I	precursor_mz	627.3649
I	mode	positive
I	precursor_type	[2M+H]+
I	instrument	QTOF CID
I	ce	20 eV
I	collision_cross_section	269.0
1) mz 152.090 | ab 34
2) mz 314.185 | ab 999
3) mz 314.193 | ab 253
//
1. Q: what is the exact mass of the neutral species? 313.1790
2. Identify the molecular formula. C18H23N3O2
3. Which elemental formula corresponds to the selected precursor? C36H47N6O4+
4. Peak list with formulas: 314.185 C18H24N3O2+
